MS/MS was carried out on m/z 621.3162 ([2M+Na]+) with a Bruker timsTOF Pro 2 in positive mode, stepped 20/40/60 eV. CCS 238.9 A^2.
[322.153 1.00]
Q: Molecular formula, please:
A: C17H21N3O2
Q: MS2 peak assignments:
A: 322.153 C17H21N3NaO2+
Q: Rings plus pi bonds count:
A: 9
